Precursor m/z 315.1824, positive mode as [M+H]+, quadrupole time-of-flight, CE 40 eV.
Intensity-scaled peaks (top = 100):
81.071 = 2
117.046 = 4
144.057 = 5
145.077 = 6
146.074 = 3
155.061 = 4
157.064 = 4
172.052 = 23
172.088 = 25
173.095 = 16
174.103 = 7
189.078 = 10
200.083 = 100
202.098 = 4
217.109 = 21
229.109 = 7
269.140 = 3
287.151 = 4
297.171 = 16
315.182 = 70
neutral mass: 314.1743
fragments: 297.171 C17H21N4O+; 229.109 C12H13N4O+; 217.109 C11H13N4O+; 200.083 C11H10N3O+; 189.078 C9H9N4O+; 174.103 C10H12N3+; 172.088 C10H10N3+; 172.052 C9H6N3O+
formula: C17H22N4O2
rdbe: 9
smiles: CCNc1ncnc2cc(C(=O)NCC3CCCC3O)ccc12
name: 4-(ethylamino)-N-{[(1R,2S)-2-hydroxycyclopentyl]methyl}quinazoline-7-carboxamide
